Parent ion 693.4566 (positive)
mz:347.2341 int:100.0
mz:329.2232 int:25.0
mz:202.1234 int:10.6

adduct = [2M+H]+
formula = C20H30N2O3
precursor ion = C40H61N4O6+
rdbe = 7
groups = amide, alcohol, secondary amine, benzene ring, piperidine
smiles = C(NC(C)C1(O)CCOCC1)c1ccc(C(=O)N2CCCCC2)cc1
instrument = Bruker timsTOF Pro 2
collision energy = 40 eV
ccs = 264.0
